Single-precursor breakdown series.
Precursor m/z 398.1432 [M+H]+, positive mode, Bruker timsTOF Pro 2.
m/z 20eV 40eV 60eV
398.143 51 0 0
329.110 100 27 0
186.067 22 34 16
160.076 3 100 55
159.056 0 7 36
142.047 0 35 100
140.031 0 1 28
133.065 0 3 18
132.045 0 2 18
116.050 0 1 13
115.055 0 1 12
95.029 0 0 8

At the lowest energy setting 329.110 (C18H15F2N2O2+) is the base peak; at the highest, 142.047 (C7H6F2N+) is.
fragments	329.110 C18H15F2N2O2+; 142.047 C7H6F2N+; 140.031 C7H4F2N+; 132.045 C8H6NO+
formula	C20H17F2N5O2
smiles	O=C(NC1CCN(c2c(F)cccc2F)C1=O)c1ccccc1Cn1cncn1
